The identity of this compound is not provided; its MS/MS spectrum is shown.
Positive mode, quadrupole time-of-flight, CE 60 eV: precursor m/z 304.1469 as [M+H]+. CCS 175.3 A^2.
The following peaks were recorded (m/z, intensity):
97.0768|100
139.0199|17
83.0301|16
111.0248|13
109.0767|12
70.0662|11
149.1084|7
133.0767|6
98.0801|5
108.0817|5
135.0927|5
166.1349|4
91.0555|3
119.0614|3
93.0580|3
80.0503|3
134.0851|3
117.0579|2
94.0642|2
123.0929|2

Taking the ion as [M+H]+, the neutral mass is 304.1469 - 1.0073 = 303.1396 Da.
Elemental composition C16H18FN3O2 (+4.3 ppm, RDBE 9), picked from 28 formulas within 10 ppm.
How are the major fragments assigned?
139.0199 C7H4FO2+, loss of C9H15N3
111.0248 C6H4FO+, loss of C10H15N3O
97.0768 C5H9N2+, loss of C11H10FNO2
83.0301 C5H4F+, loss of C11H15N3O2
70.0662 C4H8N+, loss of C12H11FN2O2; pyrrolinium (proline/pyrrolidine immonium)
Here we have 2-[2-(1,5-dimethyl-1H-pyrazol-4-yl)pyrrolidine-1-carbonyl]-4-fluorophenol, C16H18FN3O2, whose SMILES is Cc1c(C2CCCN2C(=O)c2cc(F)ccc2O)cnn1C.
